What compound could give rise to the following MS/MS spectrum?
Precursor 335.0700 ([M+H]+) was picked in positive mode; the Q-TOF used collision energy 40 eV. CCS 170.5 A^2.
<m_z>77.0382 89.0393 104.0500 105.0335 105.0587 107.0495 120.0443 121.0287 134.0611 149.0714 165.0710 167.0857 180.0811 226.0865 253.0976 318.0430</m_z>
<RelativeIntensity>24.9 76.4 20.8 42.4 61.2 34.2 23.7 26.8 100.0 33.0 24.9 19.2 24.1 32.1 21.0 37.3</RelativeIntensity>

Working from [M+H]+: M = 335.0700 - 1.0073 = 334.0627 Da.
Formula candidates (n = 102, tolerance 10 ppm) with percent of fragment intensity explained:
C10H13Cl2FN8 +0.9 ppm, 100%
C15H14N2O5S +1.1 ppm, 100%
C16H10N6OS -2.9 ppm, 100%
C15H14N2O5S and C10H13Cl2FN8 explain the fragments about equally well. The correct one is C15H14N2O5S (+1.1 ppm, RDBE 10).
Given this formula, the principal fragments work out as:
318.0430 C15H12NO5S+, loss of ammonia (H3N)
149.0714 C8H9N2O+, loss of C7H6O4S
134.0611 C8H8NO+, loss of C7H7NO4S
121.0287 C7H5O2+, loss of C8H10N2O3S
107.0495 C7H7O+, loss of C8H8N2O4S
105.0587 C7H7N+, loss of C8H8NO5S
105.0335 C7H5O+, loss of C8H10N2O4S; benzoyl
89.0393 C7H5+, loss of C8H10N2O5S
77.0382 C6H5+, loss of C9H10N2O5S; phenyl
Match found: C15H14N2O5S / NC(=O)c1cccc(CNS(=O)(=O)c2ccc(C(=O)O)cc2)c1
